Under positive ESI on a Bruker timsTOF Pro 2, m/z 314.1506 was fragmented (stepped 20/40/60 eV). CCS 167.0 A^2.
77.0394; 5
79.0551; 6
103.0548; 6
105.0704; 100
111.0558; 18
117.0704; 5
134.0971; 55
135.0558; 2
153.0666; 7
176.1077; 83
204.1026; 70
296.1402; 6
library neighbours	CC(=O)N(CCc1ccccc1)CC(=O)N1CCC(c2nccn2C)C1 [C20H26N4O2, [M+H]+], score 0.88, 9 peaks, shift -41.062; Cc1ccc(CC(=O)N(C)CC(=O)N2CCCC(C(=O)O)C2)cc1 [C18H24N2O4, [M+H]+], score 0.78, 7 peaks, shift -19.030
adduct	[M+H]+
formula	C17H19N3O3
fragments	204.1026 C12H14NO2+, 176.1077 C11H14NO+, 105.0704 C8H9+
diagnostic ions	77.0394 = phenyl
groups	amide; benzene ring; pyridine
smiles	c1(O)cccnc1NC(=O)CN(CCc1ccccc1)C(C)=O
